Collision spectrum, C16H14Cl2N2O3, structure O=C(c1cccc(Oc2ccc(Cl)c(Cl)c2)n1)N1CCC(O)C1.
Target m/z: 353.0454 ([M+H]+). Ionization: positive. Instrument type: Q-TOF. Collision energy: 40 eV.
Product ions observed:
#Product m/z  Relative  label
70.065  46  C4H8N+
144.961  30  C6H3Cl2+
174.011  28  C10H5ClN+
175.019  85
182.977  34
203.013  184
209.988  64  C10H6Cl2N+
237.983  1000  C11H6Cl2NO+
255.994  24
Ion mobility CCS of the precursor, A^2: 181.5
